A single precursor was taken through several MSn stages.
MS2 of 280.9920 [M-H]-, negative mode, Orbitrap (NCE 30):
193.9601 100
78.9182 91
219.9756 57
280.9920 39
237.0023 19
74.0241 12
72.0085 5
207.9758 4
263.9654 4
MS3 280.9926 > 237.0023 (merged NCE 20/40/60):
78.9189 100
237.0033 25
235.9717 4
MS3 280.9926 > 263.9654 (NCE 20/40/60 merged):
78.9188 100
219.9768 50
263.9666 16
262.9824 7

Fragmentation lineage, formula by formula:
C11H10BrN2O2- -(CO2)-> C10H10BrN2-
C11H10BrN2O2- -(H3N)-> C11H7BrNO2-
{"formula": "C11H11BrN2O2", "smiles": "NC(Cc1c[nH]c2cc(Br)ccc12)C(=O)O"}
